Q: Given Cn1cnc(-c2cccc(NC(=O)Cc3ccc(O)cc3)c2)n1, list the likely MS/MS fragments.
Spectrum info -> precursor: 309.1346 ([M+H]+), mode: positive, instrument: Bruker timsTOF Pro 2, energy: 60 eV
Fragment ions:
Strong (>30%): 77.0388 [C6H5+], 107.0496 [C7H7O+]
Medium (5-30%): 79.0546 [C6H7+], 92.0498 [C6H6N+], 118.0531, 119.0611, 131.0611, 132.0686, 133.0638, 134.0721, 160.0752, 175.0989 [C9H11N4+]
CCS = 183.9
